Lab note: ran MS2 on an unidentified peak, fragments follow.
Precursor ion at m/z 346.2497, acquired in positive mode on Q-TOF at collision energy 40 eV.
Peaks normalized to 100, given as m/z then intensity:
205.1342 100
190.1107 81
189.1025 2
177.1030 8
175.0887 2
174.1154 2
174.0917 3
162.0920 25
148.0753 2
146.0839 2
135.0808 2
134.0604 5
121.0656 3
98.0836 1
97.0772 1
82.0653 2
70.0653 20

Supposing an [M+H]+ ion, M works out to 346.2497 - 1.0073 = 345.2424 Da.
formula_candidates=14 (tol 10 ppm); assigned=C20H31N3O2; error=+2.3 ppm; rdbe=7
What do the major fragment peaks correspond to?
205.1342 C12H17N2O+, loss of C8H15NO
190.1107 C11H14N2O+, loss of C9H18NO
177.1030 C10H13N2O+, loss of C10H19NO
162.0920 C10H12NO+, loss of C10H20N2O
70.0653 C4H8N+, loss of C16H24N2O2
Annotated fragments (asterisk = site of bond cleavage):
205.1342 *CN1CCN(c2ccccc2OC)CC1
190.1107 *N1CCN(c2ccccc2OC)CC1
177.1030 *Oc1ccccc1N1CCN(*)CC1
Identified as C1CCC(NC(=O)CCN2CCN(c3ccccc3OC)CC2)CC1 (molecular formula C20H31N3O2).
